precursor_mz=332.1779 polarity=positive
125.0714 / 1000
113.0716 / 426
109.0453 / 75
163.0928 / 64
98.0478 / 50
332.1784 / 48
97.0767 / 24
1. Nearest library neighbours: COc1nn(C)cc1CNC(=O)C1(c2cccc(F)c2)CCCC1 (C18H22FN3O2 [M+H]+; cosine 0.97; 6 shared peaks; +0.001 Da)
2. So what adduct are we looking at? [M+H]+
3. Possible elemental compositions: C13H25F4N3S (+0.3 ppm), C20H26ClNO (+1.0 ppm), C18H22FN3O2 (+3.1 ppm), C10H21N9O4 (-3.1 ppm), C18H25N3OS (-3.7 ppm); 36 CHNOPSFCl formulas within 10 ppm
4. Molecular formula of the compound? C18H22FN3O2
5. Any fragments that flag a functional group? 109.0453 = fluorobenzyl
6. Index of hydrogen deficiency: 9
7. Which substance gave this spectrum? 1-(4-fluorophenyl)-N-[(3-methoxy-1-methyl-1H-pyrazol-4-yl)methyl]cyclopentane-1-carboxamide
8. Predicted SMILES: COc1nn(C)cc1CNC(=O)C1(c2ccc(F)cc2)CCCC1
9. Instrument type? Bruker timsTOF Pro 2
10. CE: stepped 20/40/60 eV
11. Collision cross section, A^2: 177.9
